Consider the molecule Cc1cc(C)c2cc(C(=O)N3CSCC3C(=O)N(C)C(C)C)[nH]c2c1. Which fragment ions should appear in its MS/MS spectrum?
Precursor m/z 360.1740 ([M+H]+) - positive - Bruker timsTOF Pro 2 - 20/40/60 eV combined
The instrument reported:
| m/z | rel. int. | ion |
|---|---|---|
| 144.0819 | 550 |  |
| 149.0955 | 100 |  |
| 152.9950 | 90 |  |
| 172.0740 | 826 | C11H10NO+ |
| 172.0781 | 695 | C8H14NOS+ |
| 187.1038 | 100 |  |
| 199.9885 | 80 |  |
| 259.0946 | 999 |  |
| 266.1699 | 81 |  |
| 320.1847 | 105 |  |
Collision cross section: 265.5
